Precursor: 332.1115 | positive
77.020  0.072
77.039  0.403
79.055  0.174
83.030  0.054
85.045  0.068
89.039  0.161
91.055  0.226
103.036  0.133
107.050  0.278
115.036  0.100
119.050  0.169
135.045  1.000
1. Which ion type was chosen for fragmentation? [M+H]+
2. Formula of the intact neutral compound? C15H16F3NO4
3. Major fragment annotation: 135.045 C8H7O2+, 107.050 C7H7O+, 77.039 C6H5+
4. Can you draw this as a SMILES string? O=C(O)c1cccc(CNC(=O)C2(C(F)(F)F)CCOCC2)c1
5. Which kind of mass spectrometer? Bruker timsTOF Pro 2
6. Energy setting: 60 eV
7. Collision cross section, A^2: 167.1
